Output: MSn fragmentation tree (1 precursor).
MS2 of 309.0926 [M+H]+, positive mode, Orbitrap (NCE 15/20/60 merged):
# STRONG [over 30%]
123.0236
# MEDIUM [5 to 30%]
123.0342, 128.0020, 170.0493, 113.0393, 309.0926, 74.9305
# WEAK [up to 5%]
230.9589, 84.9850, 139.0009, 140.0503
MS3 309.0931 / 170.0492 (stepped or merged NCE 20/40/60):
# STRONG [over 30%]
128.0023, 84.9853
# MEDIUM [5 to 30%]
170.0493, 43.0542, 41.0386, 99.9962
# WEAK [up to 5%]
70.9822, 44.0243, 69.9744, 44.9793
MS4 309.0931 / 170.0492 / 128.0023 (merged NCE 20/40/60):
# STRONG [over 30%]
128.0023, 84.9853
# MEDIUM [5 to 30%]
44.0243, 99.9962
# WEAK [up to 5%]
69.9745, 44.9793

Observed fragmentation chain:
C12H14FN6OS+, minus C7H6FNO gives C5H8N5S+, minus C3H6 gives C2H2N5S+
1. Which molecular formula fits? C12H13FN6OS
2. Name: 4-fluoro-N-[(2-propyl-2H-tetrazol-5-yl)carbamothioyl]benzamide
3. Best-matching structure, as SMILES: CCCn1nnc(NC(=S)NC(=O)c2ccc(F)cc2)n1
